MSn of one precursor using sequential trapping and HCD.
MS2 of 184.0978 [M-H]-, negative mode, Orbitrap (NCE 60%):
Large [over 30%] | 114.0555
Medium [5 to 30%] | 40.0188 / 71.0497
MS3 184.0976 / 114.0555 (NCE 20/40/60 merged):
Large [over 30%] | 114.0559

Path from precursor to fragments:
C9H14NO3-, minus C4H6O gives C5H8NO2-
1. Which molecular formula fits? C9H15NO3
2. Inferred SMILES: CC(C)C(=O)N1CCCC1C(=O)O
